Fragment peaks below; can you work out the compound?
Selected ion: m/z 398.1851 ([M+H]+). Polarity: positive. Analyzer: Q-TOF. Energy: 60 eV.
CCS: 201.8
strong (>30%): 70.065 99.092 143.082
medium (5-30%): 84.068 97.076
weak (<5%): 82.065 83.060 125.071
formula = C19H28ClN3O4
smiles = c1cc(OCCNC(=O)CN2CCN(C(=O)OC(C)(C)C)CC2)ccc1Cl
